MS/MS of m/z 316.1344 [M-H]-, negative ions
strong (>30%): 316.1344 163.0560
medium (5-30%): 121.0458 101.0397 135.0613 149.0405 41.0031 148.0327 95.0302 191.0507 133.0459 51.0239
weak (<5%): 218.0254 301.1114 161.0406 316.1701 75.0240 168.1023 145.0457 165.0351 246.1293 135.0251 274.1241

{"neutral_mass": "317.1427", "candidate_formulas": "C12H21FN5O2P (0.0 ppm), C18H20FNO3 (-3.3 ppm), C12H25ClFNO5 (+3.6 ppm); 19 CHNOPSFCl formulas within 5 ppm", "formula": "C18H20FNO3", "fragments": "163.0560 C10H8FO-, 149.0405 C9H6FO-, 135.0613 C9H8F-, 121.0458 C8H6F-, 41.0031 C2HO-", "smiles": "C1CCC(N2C(=O)C(O)=C(C(C)=O)C2c2ccc(F)cc2)CC1", "instrument": "Orbitrap ID-X, MSn scans merged into one pseudo-MS2", "collision_energy": "stepped or merged NCE 20/40/45/60"}
